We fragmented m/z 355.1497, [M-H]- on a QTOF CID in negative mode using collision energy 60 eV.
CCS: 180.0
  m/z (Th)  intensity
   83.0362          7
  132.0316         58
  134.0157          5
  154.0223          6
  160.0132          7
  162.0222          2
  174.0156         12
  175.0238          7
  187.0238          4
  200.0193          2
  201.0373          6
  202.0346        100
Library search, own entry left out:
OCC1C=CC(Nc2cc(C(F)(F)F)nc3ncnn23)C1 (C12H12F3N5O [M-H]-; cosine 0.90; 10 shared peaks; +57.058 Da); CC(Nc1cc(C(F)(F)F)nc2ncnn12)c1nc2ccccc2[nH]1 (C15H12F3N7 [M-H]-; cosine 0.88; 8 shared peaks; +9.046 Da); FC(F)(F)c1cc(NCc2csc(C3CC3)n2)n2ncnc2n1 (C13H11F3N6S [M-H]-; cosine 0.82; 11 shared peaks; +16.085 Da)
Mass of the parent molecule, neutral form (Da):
356.1572
Predicted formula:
C15H19F3N6O
Annotated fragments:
202.0346 C6H3F3N5-, 187.0238 C6H2F3N4-, 154.0223 C6H2F2N3-, 132.0316 C5H2N5-
Which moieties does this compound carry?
lactam; pyrimidine; trifluoromethyl
SMILES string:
c12ncnn1c(NC1CCC(=O)NC1C(C)(C)C)cc(C(F)(F)F)n2
Which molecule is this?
(5R,6S)-6-tert-butyl-5-{[5-(trifluoromethyl)-[1,2,4]triazolo[1,5-a]pyrimidin-7-yl]amino}piperidin-2-one
